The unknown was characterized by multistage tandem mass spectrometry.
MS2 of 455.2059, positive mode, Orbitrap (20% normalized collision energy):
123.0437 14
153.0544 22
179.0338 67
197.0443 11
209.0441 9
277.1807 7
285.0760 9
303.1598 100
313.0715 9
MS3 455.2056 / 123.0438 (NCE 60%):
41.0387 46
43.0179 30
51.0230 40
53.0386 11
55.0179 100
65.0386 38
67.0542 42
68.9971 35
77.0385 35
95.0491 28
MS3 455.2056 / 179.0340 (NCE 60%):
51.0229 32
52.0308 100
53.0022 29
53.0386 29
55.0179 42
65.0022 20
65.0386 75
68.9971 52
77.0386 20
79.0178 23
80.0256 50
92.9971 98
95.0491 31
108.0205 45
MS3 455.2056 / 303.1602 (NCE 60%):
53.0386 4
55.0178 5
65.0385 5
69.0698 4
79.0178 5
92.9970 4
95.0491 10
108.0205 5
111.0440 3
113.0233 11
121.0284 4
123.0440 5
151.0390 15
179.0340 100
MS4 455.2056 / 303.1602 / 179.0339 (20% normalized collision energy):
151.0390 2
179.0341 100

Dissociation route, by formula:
C26H31O7+, minus C19H24O5 gives C7H7O2+
C26H31O7+, minus C17H24O3 gives C9H7O4+
C26H31O7+, minus C8H8O3 gives C18H23O4+, minus C9H16 gives C9H7O4+
1. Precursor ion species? [M+H]+
2. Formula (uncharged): C26H30O7
3. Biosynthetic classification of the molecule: Shikimates and Phenylpropanoids / Flavonoids / Dihydroflavonols
4. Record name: Kushenol I
5. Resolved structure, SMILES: C=C(C)C(CC=C(C)C)Cc1c(O)cc(OC)c2c1OC(c1ccc(O)cc1O)C(O)C2=O
6. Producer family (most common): Fabaceae
